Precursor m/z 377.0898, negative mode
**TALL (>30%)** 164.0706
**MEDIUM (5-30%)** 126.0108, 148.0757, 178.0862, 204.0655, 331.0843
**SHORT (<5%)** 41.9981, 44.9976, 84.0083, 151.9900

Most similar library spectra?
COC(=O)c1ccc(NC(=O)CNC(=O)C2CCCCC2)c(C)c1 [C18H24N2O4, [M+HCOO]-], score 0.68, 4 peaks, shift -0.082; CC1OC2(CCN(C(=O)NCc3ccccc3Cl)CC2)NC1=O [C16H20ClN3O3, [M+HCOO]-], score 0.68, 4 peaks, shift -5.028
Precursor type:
[M+HCOO]-
Provide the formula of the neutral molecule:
C17H17ClN2O3
Formula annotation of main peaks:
331.0843 C17H16ClN2O3-; 204.0655 C11H10NO3-; 178.0862 C10H12NO2-; 164.0706 C9H10NO2-; 126.0108 C6H5ClN-
Tentative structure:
O=C(CN1C(=O)C2C3CCC(C3)C2C1=O)Nc1cccc(Cl)c1
Which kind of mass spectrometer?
Orbitrap ID-X
Energy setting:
NCE 60
